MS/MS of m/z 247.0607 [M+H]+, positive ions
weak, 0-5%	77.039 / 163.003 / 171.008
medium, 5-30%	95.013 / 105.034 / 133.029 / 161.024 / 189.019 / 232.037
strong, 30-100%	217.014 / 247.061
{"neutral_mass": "246.0528", "candidate_formulas": "C8H13F3O3S (-1.3 ppm), C13H10O5 (+2.4 ppm), C6H8ClFN8 (-4.2 ppm); 12 CHNOPSFCl formulas within 5 ppm", "formula": "C13H10O5", "fragments": "232.037 C12H8O5+, 217.014 C11H5O5+, 189.019 C10H5O4+", "smiles": "c12ccc(=O)oc1c(OC)c1occc1c2OC", "name": "Isopimpinellin", "instrument": "Orbitrap ID-X", "collision_energy": "NCE 20/30/45/60 merged"}
